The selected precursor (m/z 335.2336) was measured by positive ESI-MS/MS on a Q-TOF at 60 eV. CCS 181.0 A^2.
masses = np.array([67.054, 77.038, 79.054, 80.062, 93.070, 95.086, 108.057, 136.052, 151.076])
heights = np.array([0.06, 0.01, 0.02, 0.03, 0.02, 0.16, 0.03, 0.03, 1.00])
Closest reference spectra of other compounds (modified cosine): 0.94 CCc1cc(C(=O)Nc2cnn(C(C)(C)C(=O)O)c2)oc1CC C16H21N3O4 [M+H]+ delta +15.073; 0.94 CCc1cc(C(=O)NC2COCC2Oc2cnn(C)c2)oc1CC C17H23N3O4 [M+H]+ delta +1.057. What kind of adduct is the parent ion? [M+H]+. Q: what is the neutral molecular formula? C19H30N2O3. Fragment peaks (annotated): 151.076 C9H11O2+, 95.086 C7H11+, 80.062 C6H8+, 67.054 C5H7+. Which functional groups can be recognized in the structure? amide, tertiary amine, piperidine, morpholine, furan. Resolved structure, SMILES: CCc1cc(C(=O)N2CCC(N3CCOC(C)C3)CC2)oc1CC.
